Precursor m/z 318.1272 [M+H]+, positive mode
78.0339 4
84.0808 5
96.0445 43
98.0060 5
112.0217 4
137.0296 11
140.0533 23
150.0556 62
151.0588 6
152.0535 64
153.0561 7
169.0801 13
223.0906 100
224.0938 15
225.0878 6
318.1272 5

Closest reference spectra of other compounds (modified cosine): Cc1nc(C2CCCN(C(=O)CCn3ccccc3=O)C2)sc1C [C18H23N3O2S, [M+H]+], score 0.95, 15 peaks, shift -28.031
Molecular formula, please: C16H19N3O2S
Best-matching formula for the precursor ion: C16H20N3O2S+
Determine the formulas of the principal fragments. 223.0906 C11H15N2OS+; 169.0801 C8H13N2S+; 152.0535 C8H10NS+; 150.0556 C8H8NO2+; 140.0533 C7H10NS+; 137.0296 C7H7NS+; 96.0445 C5H6NO+; 84.0808 C5H10N+
Proposed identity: 1-{3-oxo-3-[3-(1,3-thiazol-2-yl)piperidin-1-yl]propyl}-1,2-dihydropyridin-2-one
Output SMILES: O=C(CCn1ccccc1=O)N1CCCC(c2nccs2)C1
MS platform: Bruker timsTOF Pro 2
CE: 20/40/60 eV combined
CCS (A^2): 165.3
